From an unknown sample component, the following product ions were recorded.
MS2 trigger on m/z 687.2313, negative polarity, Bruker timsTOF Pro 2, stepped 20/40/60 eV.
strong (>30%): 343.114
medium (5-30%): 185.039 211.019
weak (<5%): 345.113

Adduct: [2M-H]-
Neutral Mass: 344.1195
Precursor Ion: C36H39N4O6S2-
Formula: C18H20N2O3S
Groups: amide, sulfonamide, benzene ring
Smiles: NS(=O)(=O)Cc1cccc(NC(=O)C2CCCc3ccccc32)c1
Name: N-[3-(sulfamoylmethyl)phenyl]-1,2,3,4-tetrahydronaphthalene-1-carboxamide
